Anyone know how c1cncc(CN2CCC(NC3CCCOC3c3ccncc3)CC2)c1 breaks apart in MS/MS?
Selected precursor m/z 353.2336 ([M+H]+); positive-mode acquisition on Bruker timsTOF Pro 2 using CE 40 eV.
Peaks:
# LARGE
175.1236,147.0919,92.0501
# MEDIUM
173.1078,106.0654,94.0653
# SMALL
233.1658,179.1175,162.0921,146.0969,120.0811,82.0647
